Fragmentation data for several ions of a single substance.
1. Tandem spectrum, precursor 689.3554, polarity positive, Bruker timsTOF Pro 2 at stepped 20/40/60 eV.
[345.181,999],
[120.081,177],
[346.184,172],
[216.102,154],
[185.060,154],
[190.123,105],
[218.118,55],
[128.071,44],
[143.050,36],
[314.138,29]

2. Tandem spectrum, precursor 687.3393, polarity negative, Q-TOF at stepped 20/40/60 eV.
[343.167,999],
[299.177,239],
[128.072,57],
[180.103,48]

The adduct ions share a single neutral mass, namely 344.1741 from 689.3554 as [2M+H]+, 344.1733 from 687.3393 as [2M-H]-.
Q: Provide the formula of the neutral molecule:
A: C19H24N2O4
Q: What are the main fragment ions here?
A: from the [2M+H]+ precursor, 345.181 C19H25N2O4+; 216.102 C13H14NO2+; 190.123 C12H16NO+; 185.060 C12H9O2+; 120.081 C8H10N+
Q: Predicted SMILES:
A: CN1C(=O)CCC(C(=O)N2CCCC(C(=O)O)C2)C1c1ccccc1
